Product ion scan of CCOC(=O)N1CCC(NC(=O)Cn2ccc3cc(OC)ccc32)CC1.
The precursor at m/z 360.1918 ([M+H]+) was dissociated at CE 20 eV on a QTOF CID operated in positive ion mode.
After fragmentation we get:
idx, mass, relative abundance, label
1, 314.1502, 1.00, C17H20N3O3+
2, 360.1922, 0.30, C19H26N3O4+
3, 160.0765, 0.29, C10H10NO+
4, 286.1547, 0.12, C16H20N3O2+
5, 156.1026, 0.07, C8H14NO2+
6, 84.0813, 0.07, C5H10N+
